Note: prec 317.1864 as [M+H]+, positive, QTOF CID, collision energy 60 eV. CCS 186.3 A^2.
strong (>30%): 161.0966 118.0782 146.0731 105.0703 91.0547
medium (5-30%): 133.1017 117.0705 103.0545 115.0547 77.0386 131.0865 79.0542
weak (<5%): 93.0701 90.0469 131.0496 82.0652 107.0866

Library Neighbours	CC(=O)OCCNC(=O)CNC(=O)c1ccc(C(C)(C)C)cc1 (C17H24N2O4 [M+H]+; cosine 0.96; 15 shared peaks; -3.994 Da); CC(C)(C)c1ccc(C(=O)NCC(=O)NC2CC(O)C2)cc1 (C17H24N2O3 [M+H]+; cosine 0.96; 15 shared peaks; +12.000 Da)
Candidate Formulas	C9H26FN6O3P (+1.0 ppm), C18H24N2O3 (+1.4 ppm), C8H22F2N8O3 (+2.6 ppm), C13H25ClN6O (+4.1 ppm), C15H28N2O3S (-9.3 ppm); 24 CHNOPSFCl formulas within 10 ppm
Formula	C18H24N2O3
Fragments	161.0966 C11H13O+; 146.0731 C10H10O+; 118.0782 C9H10+
Name	4-tert-butyl-N-(2-{6-oxa-1-azaspiro[3.3]heptan-1-yl}-2-oxoethyl)benzamide
Smiles	C(NC(=O)c1ccc(C(C)(C)C)cc1)C(=O)N1CCC12COC2
